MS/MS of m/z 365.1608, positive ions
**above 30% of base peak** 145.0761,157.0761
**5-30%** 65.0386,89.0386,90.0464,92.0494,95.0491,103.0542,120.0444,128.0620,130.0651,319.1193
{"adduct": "[M+H]+", "candidate_formulas": "C20H20N4O3 (0.0 ppm), C15H21ClN8O (+2.3 ppm), C13H26F2O9 (-2.7 ppm), C15H28F4OS2 (+4.8 ppm); 40 CHNOPSFCl formulas within 5 ppm", "formula": "C20H20N4O3", "fragments": "157.0761 C10H9N2+, 145.0761 C9H9N2+, 120.0444 C7H6NO+", "groups": "ester, urea, benzene ring, pyrazole", "smiles": "CCOC(=O)c1ccc(NC(=O)NCc2ccc(-n3cccn3)cc2)cc1", "name": "Ethyl 4-((4-pyrazol-1-ylphenyl)methylcarbamoylamino)benzoate", "instrument": "Orbitrap ID-X, MSn scans merged into one pseudo-MS2", "collision_energy": "NCE 20/30/40/60 merged"}
